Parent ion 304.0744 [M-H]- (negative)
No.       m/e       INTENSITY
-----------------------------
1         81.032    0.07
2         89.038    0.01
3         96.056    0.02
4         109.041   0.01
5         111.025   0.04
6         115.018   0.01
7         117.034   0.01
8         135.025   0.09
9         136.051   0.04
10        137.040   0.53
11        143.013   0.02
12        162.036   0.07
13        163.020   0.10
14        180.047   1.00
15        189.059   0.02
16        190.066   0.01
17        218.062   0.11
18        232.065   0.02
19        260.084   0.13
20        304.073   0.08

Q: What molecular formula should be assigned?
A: C14H12FN3O4
Q: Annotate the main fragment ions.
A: 260.084 C13H11FN3O2-; 180.047 C9H7FNO2-; 137.040 C8H6FO-
Q: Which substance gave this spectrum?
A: 2-[3-(5-fluoro-2,3-dihydro-1-benzofuran-2-amido)-1H-pyrazol-1-yl]acetic acid
Q: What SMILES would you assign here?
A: O=C(O)Cn1ccc(NC(=O)C2Cc3cc(F)ccc3O2)n1
Q: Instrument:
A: Bruker timsTOF Pro 2
Q: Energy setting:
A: stepped 20/40/60 eV
Q: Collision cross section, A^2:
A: 190.2
